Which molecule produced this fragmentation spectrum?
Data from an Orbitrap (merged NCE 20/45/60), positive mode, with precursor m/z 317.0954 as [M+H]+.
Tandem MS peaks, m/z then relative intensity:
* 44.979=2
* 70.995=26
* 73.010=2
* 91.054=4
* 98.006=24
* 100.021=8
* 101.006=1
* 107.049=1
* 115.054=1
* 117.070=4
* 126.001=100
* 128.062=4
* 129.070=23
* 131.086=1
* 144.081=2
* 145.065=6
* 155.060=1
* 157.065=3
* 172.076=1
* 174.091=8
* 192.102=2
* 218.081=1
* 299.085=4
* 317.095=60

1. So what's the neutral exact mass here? 316.0882
2. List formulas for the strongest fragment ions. 174.091 C11H12NO+, 145.065 C10H9O+, 129.070 C10H9+, 128.062 C10H8+, 126.001 C5H4NOS+, 100.021 C4H6NS+, 98.006 C4H4NS+, 91.054 C7H7+
3. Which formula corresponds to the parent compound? C16H16N2O3S
4. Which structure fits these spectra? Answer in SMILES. Cc1ncsc1C(=O)N1CC(C(=O)O)C(c2ccccc2)C1
